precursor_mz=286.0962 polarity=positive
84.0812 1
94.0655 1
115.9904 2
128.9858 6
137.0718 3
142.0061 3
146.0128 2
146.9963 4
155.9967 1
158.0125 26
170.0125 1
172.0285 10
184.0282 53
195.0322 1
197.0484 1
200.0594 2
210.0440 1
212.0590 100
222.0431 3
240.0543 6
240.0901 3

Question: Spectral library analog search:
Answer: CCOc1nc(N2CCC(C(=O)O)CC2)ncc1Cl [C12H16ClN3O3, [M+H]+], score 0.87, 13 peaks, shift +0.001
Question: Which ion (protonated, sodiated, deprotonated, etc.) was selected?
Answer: [M+H]+
Question: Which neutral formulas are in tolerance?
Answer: C10H15N5O3S (-2.2 ppm), C12H16ClN3O3 (+3.2 ppm), C11H16N3O4P (+3.8 ppm); 29 CHNOPSFCl formulas within 10 ppm
Question: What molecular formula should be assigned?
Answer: C12H16ClN3O3
Question: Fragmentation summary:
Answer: 240.0543 C10H11ClN3O2+, 222.0431 C10H9ClN3O+, 212.0590 C9H11ClN3O+, 184.0282 C7H7ClN3O+, 172.0285 C6H7ClN3O+, 158.0125 C5H5ClN3O+, 128.9858 C4H2ClN2O+
Question: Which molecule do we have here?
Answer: 1-(5-chloro-4-ethoxypyrimidin-2-yl)piperidine-3-carboxylic acid
Question: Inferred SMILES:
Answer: CCOc1nc(N2CCCC(C(=O)O)C2)ncc1Cl
Question: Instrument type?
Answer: Bruker timsTOF Pro 2
Question: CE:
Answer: 40 eV
